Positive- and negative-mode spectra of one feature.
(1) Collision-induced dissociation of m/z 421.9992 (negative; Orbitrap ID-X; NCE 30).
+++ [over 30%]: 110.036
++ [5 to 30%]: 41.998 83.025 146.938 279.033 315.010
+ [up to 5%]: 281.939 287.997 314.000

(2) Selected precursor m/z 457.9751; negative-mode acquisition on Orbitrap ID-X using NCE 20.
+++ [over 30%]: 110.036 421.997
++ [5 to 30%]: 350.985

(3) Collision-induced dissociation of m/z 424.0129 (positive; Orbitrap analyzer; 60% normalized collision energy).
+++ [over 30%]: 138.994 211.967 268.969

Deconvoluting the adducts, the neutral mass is 423.0065 from 421.9992 as [M-H]-, 423.0057 from 457.9751 as [M+Cl]-, 423.0056 from 424.0129 as [M+H]+.
FORMULA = C17H12Cl3N5O2
FRAGMENTS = from the [M-H]- precursor, 110.036 C4H4N3O-; 41.998 CNO-
CLASS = Benzophenones
SMILES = NC(=O)c1nnn(Cc2cc(Cl)c(C(=O)c3ccc(Cl)cc3)c(Cl)c2)c1N
NAME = Carboxyamidotriazole
